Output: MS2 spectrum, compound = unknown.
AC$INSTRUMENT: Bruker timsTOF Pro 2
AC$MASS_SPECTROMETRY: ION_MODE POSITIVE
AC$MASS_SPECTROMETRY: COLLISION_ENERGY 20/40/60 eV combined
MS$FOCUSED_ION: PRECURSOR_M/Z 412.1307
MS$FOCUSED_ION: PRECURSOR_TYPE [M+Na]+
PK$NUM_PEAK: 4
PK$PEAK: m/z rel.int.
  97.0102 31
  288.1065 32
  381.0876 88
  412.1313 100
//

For [M+Na]+ the neutral molecule weighs 412.1307 - 22.9892 = 389.1415.
Mass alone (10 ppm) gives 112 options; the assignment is C19H23N3O4S, error +1.4 ppm, RDBE 10.
Key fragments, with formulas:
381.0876 C18H18N2NaO4S+, loss of methylamine (CH5N)
288.1065 C16H18NO2S+, loss of C3H5N2NaO2
97.0102 C5H5S+, loss of C14H18N3NaO4
Fragment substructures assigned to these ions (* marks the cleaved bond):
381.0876 *C(=O)NC(=O)CN1CCc2cc(OC)c(OC)cc2C1c1cccs1
288.1065 *CN1CCc2cc(OC)c(OC)cc2C1c1cccs1
97.0102 *C(*)c1cccs1
The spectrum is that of 1-{2-[6,7-dimethoxy-1-(thiophen-2-yl)-1,2,3,4-tetrahydroisoquinolin-2-yl]acetyl}-3-methylurea, C19H23N3O4S, SMILES CNC(=O)NC(=O)CN1CCc2cc(OC)c(OC)cc2C1c1cccs1.
